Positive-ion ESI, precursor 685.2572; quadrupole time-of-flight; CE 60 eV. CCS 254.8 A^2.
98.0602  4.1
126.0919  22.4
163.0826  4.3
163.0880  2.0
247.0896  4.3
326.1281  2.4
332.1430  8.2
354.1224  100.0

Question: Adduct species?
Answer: [2M+Na]+
Question: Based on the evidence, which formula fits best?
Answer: C17H18FN3O3
Question: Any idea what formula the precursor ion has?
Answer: C34H36F2N6NaO6+
Question: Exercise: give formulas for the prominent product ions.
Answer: 354.1224 C17H18FN3NaO3+, 126.0919 C7H12NO+, 98.0602 C5H8NO+
Question: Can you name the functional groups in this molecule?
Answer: amide, lactam, benzene ring, aryl fluoride
Question: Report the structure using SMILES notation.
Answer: O=C(NCCCN1CCCC1=O)c1cc(-c2cccc(F)c2)no1
Question: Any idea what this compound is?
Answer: 3-(3-fluorophenyl)-N-[3-(2-oxopyrrolidin-1-yl)propyl]-1,2-oxazole-5-carboxamide
